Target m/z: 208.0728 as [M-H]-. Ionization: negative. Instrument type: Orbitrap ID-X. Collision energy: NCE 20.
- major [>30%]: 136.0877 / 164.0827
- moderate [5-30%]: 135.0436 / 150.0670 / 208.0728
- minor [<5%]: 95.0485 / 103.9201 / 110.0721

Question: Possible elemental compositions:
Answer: C9H11N3O3 (+0.2 ppm), C7H13F2N3S (+1.2 ppm)
Question: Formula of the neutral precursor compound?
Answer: C9H11N3O3
Question: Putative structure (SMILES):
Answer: OC(=O)CN1C(=O)CCn2nc(C)cc21
Question: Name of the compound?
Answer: 2-{2-methyl-5-oxo-4H,5H,6H,7H-pyrazolo[1,5-a]pyrimidin-4-yl}acetic acid
